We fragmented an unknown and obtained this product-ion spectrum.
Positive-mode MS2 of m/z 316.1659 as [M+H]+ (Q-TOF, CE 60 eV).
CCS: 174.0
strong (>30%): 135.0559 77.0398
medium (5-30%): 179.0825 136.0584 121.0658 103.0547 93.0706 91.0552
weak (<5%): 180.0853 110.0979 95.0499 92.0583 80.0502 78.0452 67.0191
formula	C17H21N3O3
smiles	CC1Cc2c(C(=O)N3CCCc4occc4C3)n[nH]c2C(C)O1
